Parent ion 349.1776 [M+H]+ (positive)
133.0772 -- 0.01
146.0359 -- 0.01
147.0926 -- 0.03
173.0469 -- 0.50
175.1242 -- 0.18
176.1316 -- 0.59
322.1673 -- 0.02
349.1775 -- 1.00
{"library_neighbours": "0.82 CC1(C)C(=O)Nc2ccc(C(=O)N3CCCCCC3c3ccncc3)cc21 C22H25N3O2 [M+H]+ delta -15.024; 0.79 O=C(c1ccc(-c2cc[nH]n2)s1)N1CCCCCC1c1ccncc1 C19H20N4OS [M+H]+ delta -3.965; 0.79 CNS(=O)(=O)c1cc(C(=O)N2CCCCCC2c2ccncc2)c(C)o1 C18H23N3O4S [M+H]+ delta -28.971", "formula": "C19H20N6O", "fragments": "176.1316 C11H16N2+; 175.1242 C11H15N2+; 173.0469 C8H5N4O+", "smiles": "c1(C(=O)N2CC(C)CN(C)c3ccccc32)ccc(-n2cncn2)nc1", "instrument": "Bruker timsTOF Pro 2", "collision_energy": "20 eV", "ccs": "186.3"}
